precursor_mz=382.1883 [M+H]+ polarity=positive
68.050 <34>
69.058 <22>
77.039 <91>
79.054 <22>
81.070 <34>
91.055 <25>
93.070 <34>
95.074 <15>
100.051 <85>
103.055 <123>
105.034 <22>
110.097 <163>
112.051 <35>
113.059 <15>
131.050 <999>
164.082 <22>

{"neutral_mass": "381.1801", "candidate_formulas": "C19H28ClN3O3 (-2.4 ppm), C20H23N5O3 (+2.5 ppm), C12H24F5N5O3 (+2.9 ppm), C19H27NO7 (+6.0 ppm), C10H24ClF4N9 (+8.1 ppm); 58 CHNOPSFCl formulas within 10 ppm", "formula": "C20H23N5O3", "precursor_ion": "C20H24N5O3+", "groups": "urea, benzene ring, pyrrolidine, furan", "smiles": "Cn1c(C2C(C3CC3)CCN2C(=O)NCc2cc3ccccc3o2)n[nH]c1=O", "instrument": "Bruker timsTOF Pro 2", "collision_energy": "60 eV", "ccs": "192.5"}
